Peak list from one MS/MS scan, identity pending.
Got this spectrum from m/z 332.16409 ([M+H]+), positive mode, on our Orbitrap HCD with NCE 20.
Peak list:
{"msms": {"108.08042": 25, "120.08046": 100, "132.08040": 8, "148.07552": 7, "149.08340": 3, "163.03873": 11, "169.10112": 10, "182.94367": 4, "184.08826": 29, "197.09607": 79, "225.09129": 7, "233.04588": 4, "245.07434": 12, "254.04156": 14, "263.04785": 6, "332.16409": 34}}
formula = C22H21NO2
smiles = Cc1ccc(-c2ccc(OCC(=O)Nc3cccc(C)c3)cc2)cc1
name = N-(3-methylphenyl)-2-[4-(4-methylphenyl)phenoxy]acetamide
